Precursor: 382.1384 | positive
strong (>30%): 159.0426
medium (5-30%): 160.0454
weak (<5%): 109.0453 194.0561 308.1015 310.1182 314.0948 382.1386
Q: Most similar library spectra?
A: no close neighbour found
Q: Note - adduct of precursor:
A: [M+H]+
Q: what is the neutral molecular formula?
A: C18H18F3N3O3
Q: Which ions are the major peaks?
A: 159.0426 C8H6F3+, 109.0453 C7H6F+
Q: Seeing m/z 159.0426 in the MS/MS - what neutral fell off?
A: C10H13N3O3
Q: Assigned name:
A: ethyl 3-oxo-2-{[3-(trifluoromethyl)phenyl]methyl}-2H,3H,5H,6H,7H,8H-pyrido[4,3-c]pyridazine-6-carboxylate
Q: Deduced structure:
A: CCOC(=O)N1CCc2nn(Cc3cccc(C(F)(F)F)c3)c(=O)cc2C1
Q: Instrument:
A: Bruker timsTOF Pro 2
Q: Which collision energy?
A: 40 eV
Q: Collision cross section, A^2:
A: 245.3
